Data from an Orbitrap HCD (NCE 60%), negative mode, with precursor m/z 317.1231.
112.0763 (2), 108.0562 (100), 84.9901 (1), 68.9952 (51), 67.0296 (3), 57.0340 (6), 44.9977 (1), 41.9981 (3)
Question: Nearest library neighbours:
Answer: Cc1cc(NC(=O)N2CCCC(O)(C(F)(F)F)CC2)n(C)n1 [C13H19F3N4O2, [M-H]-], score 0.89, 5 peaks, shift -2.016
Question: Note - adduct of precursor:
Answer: [M-H]-
Question: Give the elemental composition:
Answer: C13H17F3N4O2
Question: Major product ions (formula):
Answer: 108.0562 C5H6N3-; 68.9952 CF3-; 57.0340 C3H5O-
Question: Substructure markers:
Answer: 41.9981 = cyanate
Question: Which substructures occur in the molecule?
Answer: alcohol, urea, pyrimidine, trifluoromethyl
Question: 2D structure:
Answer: Cc1nccc(NC(=O)N2CCCC(O)(C(F)(F)F)CC2)n1
